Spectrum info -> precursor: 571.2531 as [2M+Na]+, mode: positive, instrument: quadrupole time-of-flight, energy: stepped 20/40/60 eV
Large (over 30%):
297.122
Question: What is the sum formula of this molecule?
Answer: C15H18N2O3
Question: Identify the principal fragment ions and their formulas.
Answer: 297.122 C15H18N2NaO3+
